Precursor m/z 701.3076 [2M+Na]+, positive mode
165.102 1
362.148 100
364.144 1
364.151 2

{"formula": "C19H21N3O3", "smiles": "N1(CC(=O)Nc2ccc3[nH]c(C)cc3c2)C(=O)C2CCCCC2C1=O", "instrument": "Bruker timsTOF Pro 2", "collision_energy": "60 eV", "ccs": "257.0"}
